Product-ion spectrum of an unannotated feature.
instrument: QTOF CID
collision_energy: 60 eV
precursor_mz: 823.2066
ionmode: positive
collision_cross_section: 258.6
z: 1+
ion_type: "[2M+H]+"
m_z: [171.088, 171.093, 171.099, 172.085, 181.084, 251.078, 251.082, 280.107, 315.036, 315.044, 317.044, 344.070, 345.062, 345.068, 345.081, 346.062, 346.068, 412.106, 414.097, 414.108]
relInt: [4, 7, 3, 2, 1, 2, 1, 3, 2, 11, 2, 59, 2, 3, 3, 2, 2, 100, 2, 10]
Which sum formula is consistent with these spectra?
C19H17N5O4S
Annotation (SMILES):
c1(CNS(=O)(=O)c2ccc3[nH]c(=O)[nH]c(=O)c3c2)cccc(Cn2ccnc2)c1
